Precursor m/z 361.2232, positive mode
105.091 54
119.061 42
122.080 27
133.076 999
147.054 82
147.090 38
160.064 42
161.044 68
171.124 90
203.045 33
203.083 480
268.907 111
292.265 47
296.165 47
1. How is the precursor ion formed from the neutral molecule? [M+H]+
2. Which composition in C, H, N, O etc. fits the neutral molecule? C19H28N4O3
3. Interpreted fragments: 203.083 C11H11N2O2+, 147.054 C8H7N2O+, 133.076 C8H9N2+
4. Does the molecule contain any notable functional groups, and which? amide; lactam; alcohol; tertiary amine; aniline nitrogen; benzene ring; piperazine
5. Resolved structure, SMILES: N1(C)CCC(=O)Nc2cc(C(=O)N3CCN(CC(O)CC)CC3)ccc21
6. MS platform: Bruker timsTOF Pro 2
7. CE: 60 eV
8. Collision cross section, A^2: 267.4
